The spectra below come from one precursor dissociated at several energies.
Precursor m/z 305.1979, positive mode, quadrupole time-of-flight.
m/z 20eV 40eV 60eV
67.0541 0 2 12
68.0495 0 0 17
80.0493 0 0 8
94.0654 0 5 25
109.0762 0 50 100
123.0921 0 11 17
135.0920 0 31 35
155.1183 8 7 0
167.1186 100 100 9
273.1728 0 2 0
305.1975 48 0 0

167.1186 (C9H15N2O+) rules the low-energy spectrum, and 109.0762 (C6H9N2+) rules the high-energy one.
ADDUCT: [M+H]+
FORMULA: C16H24N4O2
SMILES: COCCn1nc(C)c(CNC(=O)C2(C#N)CCCC2)c1C
